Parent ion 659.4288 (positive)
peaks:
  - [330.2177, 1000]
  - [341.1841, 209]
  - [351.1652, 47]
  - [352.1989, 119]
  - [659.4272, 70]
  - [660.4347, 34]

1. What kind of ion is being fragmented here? [2M+H]+
2. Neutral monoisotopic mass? 329.2103
3. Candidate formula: C19H27N3O2
4. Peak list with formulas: 330.2177 C19H28N3O2+
5. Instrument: Bruker timsTOF Pro 2
6. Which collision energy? 20 eV
7. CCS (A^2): 258.9
